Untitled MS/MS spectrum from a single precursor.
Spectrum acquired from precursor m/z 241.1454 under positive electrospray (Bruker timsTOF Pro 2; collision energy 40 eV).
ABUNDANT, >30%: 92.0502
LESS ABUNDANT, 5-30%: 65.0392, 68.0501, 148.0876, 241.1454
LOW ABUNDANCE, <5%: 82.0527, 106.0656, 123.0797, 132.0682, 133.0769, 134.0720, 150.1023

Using [M+H]+, the arithmetic 241.1454 - 1.0073 gives 240.1381 Da for M.
Note: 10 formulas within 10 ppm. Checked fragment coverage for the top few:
C11H17FN4O -2.1 ppm, 100%
C14H16N4 +2.6 ppm, 100%
C13H21ClN2 -5.0 ppm, 74%
Tied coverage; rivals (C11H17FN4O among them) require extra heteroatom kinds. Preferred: C14H16N4, +2.6 ppm, RDBE 9.
So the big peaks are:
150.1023 C8H12N3+, loss of C6H5N
148.0876 C8H10N3+, loss of C6H7N
134.0720 C7H8N3+, loss of C7H9N
133.0769 C8H9N2+, loss of C6H8N2
92.0502 C6H6N+, loss of C8H11N3
Note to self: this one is Cc1cc(NCc2ccncc2)nc(C2CC2)n1, C14H16N4.
